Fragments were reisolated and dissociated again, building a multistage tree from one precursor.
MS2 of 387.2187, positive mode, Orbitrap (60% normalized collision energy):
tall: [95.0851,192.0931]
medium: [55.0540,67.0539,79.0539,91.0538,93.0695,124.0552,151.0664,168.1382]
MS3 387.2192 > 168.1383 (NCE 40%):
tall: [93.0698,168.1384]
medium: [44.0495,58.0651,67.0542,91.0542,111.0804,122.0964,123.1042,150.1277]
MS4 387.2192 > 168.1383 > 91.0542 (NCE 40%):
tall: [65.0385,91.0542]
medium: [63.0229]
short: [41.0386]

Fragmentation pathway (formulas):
C21H28FN4O2+ -(C11H10FN3O)-> C10H18NO+ -(C3H11NO)-> C7H7+
Q: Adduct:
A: [M+H]+
Q: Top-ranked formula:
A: C21H27FN4O2
Q: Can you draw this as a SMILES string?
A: Cc1cc(NC(=O)CNC2CCCC23CCOCC3)n(-c2ccc(F)cc2)n1
